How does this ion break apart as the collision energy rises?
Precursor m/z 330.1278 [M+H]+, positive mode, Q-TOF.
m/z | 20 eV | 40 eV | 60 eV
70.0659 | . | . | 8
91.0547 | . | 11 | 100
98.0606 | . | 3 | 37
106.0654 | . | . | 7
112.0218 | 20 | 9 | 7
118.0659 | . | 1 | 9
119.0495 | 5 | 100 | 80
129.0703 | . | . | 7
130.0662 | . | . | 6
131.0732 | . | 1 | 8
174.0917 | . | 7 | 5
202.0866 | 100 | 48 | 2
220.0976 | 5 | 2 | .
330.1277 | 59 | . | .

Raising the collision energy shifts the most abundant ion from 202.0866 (C12H12NO2+) to 91.0547 (C7H7+).
FRAGMENTS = 202.0866 C12H12NO2+, 119.0495 C8H7O+, 112.0218 C5H6NS+, 98.0606 C5H8NO+, 91.0547 C7H7+
FORMULA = C17H19N3O2S
SMILES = Cc1csc(CNC(=O)c2cccc(CN3CCCC3=O)c2)n1
